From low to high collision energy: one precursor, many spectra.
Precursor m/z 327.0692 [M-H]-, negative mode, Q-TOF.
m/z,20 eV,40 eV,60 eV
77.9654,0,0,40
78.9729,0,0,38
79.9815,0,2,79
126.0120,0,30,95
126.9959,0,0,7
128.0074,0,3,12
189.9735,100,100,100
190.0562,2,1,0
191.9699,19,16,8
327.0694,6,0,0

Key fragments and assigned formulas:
189.9735 C6H5ClNO2S-, 79.9815 H2NO2S-, 78.9729 HNO2S-, 77.9654 NO2S-
Predicted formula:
C13H17ClN4O2S
Putative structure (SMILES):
Cc1nnc(C(NS(=O)(=O)c2ccc(Cl)cc2)C(C)C)[nH]1
